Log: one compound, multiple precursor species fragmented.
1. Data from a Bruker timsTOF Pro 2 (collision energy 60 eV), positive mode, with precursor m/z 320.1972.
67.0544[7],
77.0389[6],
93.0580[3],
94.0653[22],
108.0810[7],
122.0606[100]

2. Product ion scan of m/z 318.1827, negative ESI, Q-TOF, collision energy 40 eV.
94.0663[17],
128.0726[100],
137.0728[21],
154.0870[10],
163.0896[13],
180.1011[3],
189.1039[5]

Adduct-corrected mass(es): 319.1899 from 320.1972 as [M+H]+, 319.1900 from 318.1827 as [M-H]-.
Chemical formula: C17H25N3O3
Which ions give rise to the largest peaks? from the [M+H]+ precursor, 122.0606 C7H8NO+; 108.0810 C7H10N+; 94.0653 C6H8N+; 77.0389 C6H5+; 67.0544 C5H7+
What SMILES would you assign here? c1cc(C)n(C)c1C(=O)NC1CC(N(CC(=O)O)CC2CC2)C1
